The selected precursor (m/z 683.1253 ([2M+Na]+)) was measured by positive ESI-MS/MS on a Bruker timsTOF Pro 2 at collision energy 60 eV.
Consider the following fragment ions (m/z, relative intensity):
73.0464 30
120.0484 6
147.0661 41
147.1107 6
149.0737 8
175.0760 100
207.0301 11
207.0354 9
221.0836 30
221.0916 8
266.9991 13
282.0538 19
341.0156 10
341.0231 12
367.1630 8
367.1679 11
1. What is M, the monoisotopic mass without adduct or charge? 330.0674
2. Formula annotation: C16H14N2O4S
3. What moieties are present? amide; furan; thiophene
4. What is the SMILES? O=C(NCc1ccco1)c1ccc(C(=O)NCc2ccco2)s1
